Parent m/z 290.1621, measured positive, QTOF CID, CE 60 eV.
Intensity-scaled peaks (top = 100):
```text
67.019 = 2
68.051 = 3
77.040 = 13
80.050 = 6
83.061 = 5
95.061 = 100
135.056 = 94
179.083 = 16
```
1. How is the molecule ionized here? [M+H]+
2. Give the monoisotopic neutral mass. 289.1539
3. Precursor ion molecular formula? C14H20N5O2+
4. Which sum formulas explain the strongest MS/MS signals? 179.083 C9H11N2O2+; 135.056 C7H7N2O+; 95.061 C5H7N2+; 83.061 C4H7N2+; 80.050 C5H6N+
5. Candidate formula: C14H19N5O2
6. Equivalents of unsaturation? 8
7. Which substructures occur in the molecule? amide; pyrazole
8. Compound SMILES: n1[nH]c2c(c1C(=O)NCc1c[nH]nc1C)CC(C)OC2C
9. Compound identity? rac-(5R,7S)-5,7-dimethyl-N-[(3-methyl-1H-pyrazol-4-yl)methyl]-1H,4H,5H,7H-pyrano[3,4-c]pyrazole-3-carboxamide
